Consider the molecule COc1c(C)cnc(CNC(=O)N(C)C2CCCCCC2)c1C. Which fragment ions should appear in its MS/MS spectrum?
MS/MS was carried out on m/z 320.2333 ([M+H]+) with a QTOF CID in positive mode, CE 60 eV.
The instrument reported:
strong (>30%): 77.039 93.071 120.081 150.092
medium (5-30%): 91.055 94.042
weak (<5%): 79.055 92.050 103.054 118.065 135.068 193.097
